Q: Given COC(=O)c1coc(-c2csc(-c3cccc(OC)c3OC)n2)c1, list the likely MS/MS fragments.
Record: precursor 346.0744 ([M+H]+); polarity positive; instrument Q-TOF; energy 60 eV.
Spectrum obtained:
peak;ProductMz;I(rel)
1;94.9952;515
2;110.9904;297
3;122.9904;856
4;135.0143;228
5;138.9853;999
6;150.9855;719
7;166.9801;251
8;182.0039;382
9;196.0221;241
10;197.0298;354
11;198.0366;233
12;226.0326;364
13;254.0271;206
14;284.0374;467
15;285.0441;284
16;288.0326;237
